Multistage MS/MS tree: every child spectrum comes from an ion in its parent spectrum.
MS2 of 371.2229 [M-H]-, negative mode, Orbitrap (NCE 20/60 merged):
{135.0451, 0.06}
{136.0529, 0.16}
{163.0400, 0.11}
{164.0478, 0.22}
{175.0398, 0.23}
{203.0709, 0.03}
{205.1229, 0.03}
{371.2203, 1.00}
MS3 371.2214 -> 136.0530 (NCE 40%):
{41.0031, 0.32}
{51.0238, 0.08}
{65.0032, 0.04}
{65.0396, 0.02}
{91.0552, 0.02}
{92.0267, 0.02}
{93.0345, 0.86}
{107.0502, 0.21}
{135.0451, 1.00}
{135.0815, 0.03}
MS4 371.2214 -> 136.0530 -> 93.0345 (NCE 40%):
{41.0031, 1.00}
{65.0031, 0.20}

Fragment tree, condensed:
C23H31O4- -(C15H23O2)-> C8H8O2- -(C2H3O)-> C6H5O-
Which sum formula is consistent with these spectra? C23H32O4
Identify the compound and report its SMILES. CC(=CCc1c(O)cc(C)c(C=O)c1O)CCC1(C)C(C)CCC(=O)C1C
Annotated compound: LL-Z1272.Episilon
